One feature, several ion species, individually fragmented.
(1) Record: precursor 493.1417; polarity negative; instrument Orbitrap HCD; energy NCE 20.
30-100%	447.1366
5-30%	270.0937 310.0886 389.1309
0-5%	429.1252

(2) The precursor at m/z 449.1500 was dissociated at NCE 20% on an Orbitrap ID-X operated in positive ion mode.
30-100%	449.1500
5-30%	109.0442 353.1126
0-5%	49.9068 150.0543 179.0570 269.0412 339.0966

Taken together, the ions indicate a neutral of 448.1435 from 493.1417 as [M+HCOO]-, 448.1427 from 449.1500 as [M+H]+.
formula	C25H21FN2O5
fragments	from the [M+H]+ precursor, 353.1126 C19H17N2O5+, 109.0442 C7H6F+
smiles	O=C(COc1cccc2c1CCN(Cc1ccc(F)cc1)C2=O)Nc1ccc2c(c1)OCO2
